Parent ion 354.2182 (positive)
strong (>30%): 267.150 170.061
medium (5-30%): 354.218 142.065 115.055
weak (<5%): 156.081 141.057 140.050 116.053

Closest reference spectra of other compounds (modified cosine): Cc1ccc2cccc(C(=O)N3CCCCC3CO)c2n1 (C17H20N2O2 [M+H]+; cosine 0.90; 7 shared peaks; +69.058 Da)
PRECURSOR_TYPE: [M+H]+
Possible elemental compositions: C18H28FN3O3 (-1.5 ppm), C21H27N3O2 (+1.7 ppm), C16H27F4N3O (+5.4 ppm), C14H32FN5S2 (+7.4 ppm), C17H23N9 (+9.3 ppm); 33 CHNOPSFCl formulas within 10 ppm
Which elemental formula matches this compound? C21H27N3O2
Which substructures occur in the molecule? amide; tertiary amine; nitrile; benzene ring; piperidine; morpholine
Inferred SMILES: N#CC1(c2ccc(C(=O)N3CCCCC3CN3CCOCC3)cc2)CC1
Instrument: Bruker timsTOF Pro 2
CE: stepped 20/40/60 eV
Collision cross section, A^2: 195.1
